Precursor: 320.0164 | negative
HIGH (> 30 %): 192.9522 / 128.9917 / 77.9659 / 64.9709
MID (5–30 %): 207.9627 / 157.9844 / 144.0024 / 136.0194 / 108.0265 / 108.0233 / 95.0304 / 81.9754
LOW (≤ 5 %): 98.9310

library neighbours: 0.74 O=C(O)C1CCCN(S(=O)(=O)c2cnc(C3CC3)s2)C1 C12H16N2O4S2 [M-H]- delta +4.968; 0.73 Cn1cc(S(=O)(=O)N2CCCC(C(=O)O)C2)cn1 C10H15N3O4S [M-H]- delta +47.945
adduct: [M-H]-
formula: C12H13ClFNO4S
fragments: 128.9917 C6H3ClF-; 95.0304 C6H4F-; 77.9659 NO2S-; 64.9709 HO2S-
smiles: CC1(C(=O)O)CCN(S(=O)(=O)c2cc(F)ccc2Cl)C1
instrument: Bruker timsTOF Pro 2
collision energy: 60 eV
ccs: 163.6
